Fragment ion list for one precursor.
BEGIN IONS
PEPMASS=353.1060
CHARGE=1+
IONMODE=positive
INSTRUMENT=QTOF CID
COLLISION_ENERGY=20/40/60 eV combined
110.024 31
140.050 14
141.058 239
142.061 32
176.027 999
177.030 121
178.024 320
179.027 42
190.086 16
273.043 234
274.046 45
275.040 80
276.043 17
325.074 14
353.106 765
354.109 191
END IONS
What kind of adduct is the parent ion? [M+H]+. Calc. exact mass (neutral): 352.0979. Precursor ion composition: C20H18ClN2O2+. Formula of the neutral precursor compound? C20H17ClN2O2. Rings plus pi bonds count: 13. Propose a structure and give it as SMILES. O=C1C2C3C=CC(CC3)C2C(=O)N1Cc1ccc(Cl)c2cccnc12. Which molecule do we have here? 4-[(5-chloroquinolin-8-yl)methyl]-4-azatricyclo[5.2.2.0,2,6]undec-8-ene-3,5-dione.
